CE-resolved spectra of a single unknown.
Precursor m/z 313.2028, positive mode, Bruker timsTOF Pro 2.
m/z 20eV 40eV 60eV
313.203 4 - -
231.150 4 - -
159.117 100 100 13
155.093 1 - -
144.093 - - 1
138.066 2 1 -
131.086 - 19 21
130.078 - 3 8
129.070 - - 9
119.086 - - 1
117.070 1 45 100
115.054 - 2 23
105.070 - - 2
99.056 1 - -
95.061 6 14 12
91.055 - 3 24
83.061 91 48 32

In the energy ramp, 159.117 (C12H15+) starts as the base peak and 117.070 (C9H9+) ends as it.
- What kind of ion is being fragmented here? [M+H]+
- Major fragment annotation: 159.117 C12H15+, 131.086 C10H11+, 117.070 C9H9+, 115.054 C9H7+, 95.061 C5H7N2+, 91.055 C7H7+, 83.061 C4H7N2+
- Identify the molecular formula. C18H24N4O
- Compound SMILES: c1cc(C(C)NC(=O)NCc2c[nH]nc2C)cc2c1CCCC2
- Name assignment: 3-[(3-methyl-1H-pyrazol-4-yl)methyl]-1-[1-(5,6,7,8-tetrahydronaphthalen-2-yl)ethyl]urea
